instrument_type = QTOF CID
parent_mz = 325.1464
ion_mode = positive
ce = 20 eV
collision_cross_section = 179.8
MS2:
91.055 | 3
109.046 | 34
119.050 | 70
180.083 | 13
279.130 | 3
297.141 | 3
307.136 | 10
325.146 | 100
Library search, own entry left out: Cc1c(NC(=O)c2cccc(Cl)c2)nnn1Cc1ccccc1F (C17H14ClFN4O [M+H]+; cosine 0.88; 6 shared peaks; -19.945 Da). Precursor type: [M+H]+. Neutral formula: C18H17FN4O. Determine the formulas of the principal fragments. 307.136 C18H16FN4+; 119.050 C8H7O+; 109.046 C7H6F+. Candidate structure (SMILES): Cc1cccc(C(=O)Nc2nnn(Cc3ccccc3F)c2C)c1.
